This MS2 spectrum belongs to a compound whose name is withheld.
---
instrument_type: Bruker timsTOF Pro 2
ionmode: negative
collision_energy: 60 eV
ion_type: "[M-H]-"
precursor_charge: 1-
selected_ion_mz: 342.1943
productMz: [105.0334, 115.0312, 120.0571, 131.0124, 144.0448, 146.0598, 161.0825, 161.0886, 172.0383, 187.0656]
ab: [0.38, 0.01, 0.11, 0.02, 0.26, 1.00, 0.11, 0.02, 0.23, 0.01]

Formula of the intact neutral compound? C18H25N5O2
Suggested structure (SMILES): Cc1nn(C)c2ncc(NC(=O)N3CCCC3C3CCOCC3)cc12
